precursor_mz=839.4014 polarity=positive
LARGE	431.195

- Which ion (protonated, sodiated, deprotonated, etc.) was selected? [2M+Na]+
- What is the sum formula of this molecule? C24H28N2O4
- Can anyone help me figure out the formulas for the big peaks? 431.195 C24H28N2NaO4+
- Instrument: Bruker timsTOF Pro 2
- Which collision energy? 40 eV
- CCS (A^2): 280.9
